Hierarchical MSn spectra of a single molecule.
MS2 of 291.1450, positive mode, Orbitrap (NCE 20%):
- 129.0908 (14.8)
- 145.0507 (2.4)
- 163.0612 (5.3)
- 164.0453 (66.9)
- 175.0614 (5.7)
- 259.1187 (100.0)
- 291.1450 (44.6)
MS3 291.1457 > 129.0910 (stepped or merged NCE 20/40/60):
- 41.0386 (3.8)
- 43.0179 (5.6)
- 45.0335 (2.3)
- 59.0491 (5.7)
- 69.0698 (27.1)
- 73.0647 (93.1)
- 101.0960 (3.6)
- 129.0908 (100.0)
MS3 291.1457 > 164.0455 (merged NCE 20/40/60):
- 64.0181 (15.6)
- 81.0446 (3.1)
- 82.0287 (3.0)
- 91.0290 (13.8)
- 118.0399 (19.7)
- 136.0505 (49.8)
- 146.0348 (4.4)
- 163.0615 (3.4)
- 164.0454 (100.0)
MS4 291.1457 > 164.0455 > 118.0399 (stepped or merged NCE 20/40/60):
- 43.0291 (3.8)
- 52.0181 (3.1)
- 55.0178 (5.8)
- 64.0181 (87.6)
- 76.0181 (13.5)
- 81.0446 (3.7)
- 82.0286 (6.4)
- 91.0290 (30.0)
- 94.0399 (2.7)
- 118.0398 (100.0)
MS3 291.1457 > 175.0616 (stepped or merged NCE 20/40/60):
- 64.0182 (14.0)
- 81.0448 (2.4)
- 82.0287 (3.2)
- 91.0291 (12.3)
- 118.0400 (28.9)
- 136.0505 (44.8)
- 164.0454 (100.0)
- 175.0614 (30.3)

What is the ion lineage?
C14H19N4O3+ -(C7H6N4O)-> C7H13O2+
C14H19N4O3+ -(C6H12O2)-> C8H7N4O+
{"adduct": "[M+H]+", "formula": "C14H18N4O3", "smiles": "COC(=O)C(C)(C)CCNC(=O)c1ccnc2nc[nH]c12"}
